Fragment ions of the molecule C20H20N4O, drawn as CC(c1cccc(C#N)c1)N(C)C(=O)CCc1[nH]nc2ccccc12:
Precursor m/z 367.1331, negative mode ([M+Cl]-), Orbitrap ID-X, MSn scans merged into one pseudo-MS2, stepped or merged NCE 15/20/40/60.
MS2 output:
strong (>30%): 331.1554 [C20H19N4O-] 144.0819 [C10H10N-] 171.0564 [C10H7N2O-]
medium (5-30%): 143.0615 [C9H7N2-] 117.0461 [C7H5N2-] 41.0032 [C2HO-]
